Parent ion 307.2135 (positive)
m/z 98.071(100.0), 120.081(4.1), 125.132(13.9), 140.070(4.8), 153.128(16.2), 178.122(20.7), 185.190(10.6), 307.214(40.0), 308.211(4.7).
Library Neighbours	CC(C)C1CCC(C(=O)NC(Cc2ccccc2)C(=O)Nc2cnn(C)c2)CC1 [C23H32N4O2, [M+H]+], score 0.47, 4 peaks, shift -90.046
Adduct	[M+H]+
Formula	C16H26N4O2
Smiles	CC1CC(C(=O)NCC(=O)Nc2ccn(C)n2)CC(C)(C)C1
Instrument	Bruker timsTOF Pro 2
Collision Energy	20 eV
Ccs	181.4
